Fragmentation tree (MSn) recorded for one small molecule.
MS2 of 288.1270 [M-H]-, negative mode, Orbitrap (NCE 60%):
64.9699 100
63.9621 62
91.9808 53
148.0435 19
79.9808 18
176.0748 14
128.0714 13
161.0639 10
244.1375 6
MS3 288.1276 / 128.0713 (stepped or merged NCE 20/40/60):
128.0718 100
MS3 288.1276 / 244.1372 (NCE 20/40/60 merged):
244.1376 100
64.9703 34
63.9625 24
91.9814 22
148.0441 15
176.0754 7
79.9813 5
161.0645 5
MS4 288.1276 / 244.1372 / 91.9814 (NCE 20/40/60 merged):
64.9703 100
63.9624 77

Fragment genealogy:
C13H22NO4S-, minus C7H12O2S gives C6H10NO2-
C13H22NO4S-, minus CO2 gives C12H22NO2S-, minus C11H20 gives CH2NO2S-
{"formula": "C13H23NO4S", "name": "rac-(3R,4R)-1-cyclohexylmethanesulfonyl-4-methylpyrrolidine-3-carboxylic acid", "smiles": "CC1CN(S(=O)(=O)CC2CCCCC2)CC1C(=O)O"}
